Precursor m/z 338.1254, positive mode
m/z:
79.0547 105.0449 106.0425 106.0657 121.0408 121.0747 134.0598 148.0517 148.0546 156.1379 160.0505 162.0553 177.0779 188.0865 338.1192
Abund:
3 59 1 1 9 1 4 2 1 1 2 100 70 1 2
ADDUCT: [M+H]+
FORMULA: C17H15N5O3
SMILES: O=C(NCc1nc(-c2ccncc2)no1)c1cc2c([nH]c1=O)CCC2
NAME: 2-oxo-N-{[3-(pyridin-4-yl)-1,2,4-oxadiazol-5-yl]methyl}-1H,2H,5H,6H,7H-cyclopenta[b]pyridine-3-carboxamide
INSTRUMENT: Bruker timsTOF Pro 2
COLLISION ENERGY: 40 eV
CCS: 194.0
